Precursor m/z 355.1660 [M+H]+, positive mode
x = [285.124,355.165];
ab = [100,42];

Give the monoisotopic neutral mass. 354.1580. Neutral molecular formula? C20H22N2O4. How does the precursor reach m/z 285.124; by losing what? C4H6O. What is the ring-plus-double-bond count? 11. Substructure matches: amide, benzene ring, pyridine. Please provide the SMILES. CC1(C)CN(C(=O)c2ccnc(OC3CCOC3)c2)c2ccccc2O1. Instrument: Bruker timsTOF Pro 2. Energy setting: 20 eV. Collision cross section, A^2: 186.0.
